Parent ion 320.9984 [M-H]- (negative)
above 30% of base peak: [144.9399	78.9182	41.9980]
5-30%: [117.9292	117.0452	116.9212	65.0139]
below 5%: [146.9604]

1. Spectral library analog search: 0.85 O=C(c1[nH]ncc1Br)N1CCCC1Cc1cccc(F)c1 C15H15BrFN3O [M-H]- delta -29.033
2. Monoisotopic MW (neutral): 322.0065
3. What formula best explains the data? C12H11BrN4O2
4. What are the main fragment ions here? 144.9399 C3H2BrN2-, 78.9182 Br-, 41.9980 CNO-
5. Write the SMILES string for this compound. Brc1cn[nH]c1C(=O)NN=Cc1ccccc1OC
6. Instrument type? Orbitrap ID-X
7. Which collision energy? 60% (normalized)
